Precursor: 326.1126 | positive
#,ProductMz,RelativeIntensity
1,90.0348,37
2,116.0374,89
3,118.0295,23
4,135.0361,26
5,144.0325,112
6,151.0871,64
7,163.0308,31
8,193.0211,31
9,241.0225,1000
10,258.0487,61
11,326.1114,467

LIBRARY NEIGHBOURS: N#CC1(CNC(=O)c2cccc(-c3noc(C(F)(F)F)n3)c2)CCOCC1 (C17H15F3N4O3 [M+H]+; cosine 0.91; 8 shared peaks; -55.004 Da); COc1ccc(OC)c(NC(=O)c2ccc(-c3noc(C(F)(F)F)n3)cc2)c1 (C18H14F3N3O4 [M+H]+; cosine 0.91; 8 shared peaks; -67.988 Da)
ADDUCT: [M+H]+
FORMULA: C15H14F3N3O2
PRECURSOR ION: C15H15F3N3O2+
RDBE: 9
SMILES: CC1(CNC(=O)c2cccc(-c3noc(C(F)(F)F)n3)c2)CC1
NAME: N-[(1-methylcyclopropyl)methyl]-3-[5-(trifluoromethyl)-1,2,4-oxadiazol-3-yl]benzamide
INSTRUMENT: Bruker timsTOF Pro 2
COLLISION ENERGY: 20/40/60 eV combined
